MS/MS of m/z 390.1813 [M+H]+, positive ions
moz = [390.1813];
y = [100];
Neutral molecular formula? C23H23N3O3. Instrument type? Orbitrap ID-X. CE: 20% (normalized).
